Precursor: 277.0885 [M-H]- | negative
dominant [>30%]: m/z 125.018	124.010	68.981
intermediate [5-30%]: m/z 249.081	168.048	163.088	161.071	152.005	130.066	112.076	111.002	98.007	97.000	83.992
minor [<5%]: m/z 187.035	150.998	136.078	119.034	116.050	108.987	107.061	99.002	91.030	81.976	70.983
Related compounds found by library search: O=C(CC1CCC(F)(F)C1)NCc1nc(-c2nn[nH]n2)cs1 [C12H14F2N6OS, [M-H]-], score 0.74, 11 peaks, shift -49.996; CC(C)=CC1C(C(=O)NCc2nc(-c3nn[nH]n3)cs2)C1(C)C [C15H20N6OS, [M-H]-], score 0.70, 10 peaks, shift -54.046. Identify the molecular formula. C11H14N6OS. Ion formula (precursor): C11H13N6OS-. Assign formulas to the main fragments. 152.005 C4H2N5S-; 125.018 C5H5N2S-; 124.010 C5H4N2S-; 112.076 C6H10NO-; 98.007 C4H4NS-; 97.000 C4H3NS-; 83.992 C3H2NS-; 68.981 C3HS-. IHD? 8. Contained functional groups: amide, thiazole. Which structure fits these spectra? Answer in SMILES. CC(C(=O)NCc1nc(-c2nn[nH]n2)cs1)C1CC1. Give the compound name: 2-cyclopropyl-N-{[4-(2H-1,2,3,4-tetrazol-5-yl)-1,3-thiazol-2-yl]methyl}propanamide. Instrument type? Bruker timsTOF Pro 2. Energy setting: 40 eV.
